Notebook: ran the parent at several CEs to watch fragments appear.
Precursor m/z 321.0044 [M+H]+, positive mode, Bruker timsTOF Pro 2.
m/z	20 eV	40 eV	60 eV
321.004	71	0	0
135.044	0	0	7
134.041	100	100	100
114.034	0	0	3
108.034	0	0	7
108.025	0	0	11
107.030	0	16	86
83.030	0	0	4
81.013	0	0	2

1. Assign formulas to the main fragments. 134.041 C8H5FN+, 107.030 C7H4F+
2. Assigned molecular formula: C14H10BrFN2O
3. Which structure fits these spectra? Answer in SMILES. Cc1cc(Br)cn(Cc2ccc(C#N)cc2F)c1=O
4. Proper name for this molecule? 4-[(5-bromo-3-methyl-2-oxo-1,2-dihydropyridin-1-yl)methyl]-3-fluorobenzonitrile
